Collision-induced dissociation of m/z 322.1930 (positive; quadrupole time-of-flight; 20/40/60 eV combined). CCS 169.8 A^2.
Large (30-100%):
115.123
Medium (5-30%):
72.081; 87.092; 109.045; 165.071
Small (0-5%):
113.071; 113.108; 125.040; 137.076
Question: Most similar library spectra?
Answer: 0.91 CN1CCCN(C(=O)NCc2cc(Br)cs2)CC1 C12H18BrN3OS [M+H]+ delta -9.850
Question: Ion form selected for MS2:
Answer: [M+H]+
Question: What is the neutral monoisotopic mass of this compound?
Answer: 321.1853
Question: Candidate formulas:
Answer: C19H28ClNO (-0.7 ppm), C17H24FN3O2 (+1.5 ppm), C14H25F2N3O3 (-2.1 ppm), C12H27N5O3S (+7.0 ppm); 17 CHNOPSFCl formulas within 10 ppm
Question: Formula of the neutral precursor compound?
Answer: C17H24FN3O2
Question: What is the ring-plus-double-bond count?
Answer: 7
Question: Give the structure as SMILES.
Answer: CN1CCCN(C(=O)NC2CCCOc3ccc(F)cc32)CC1
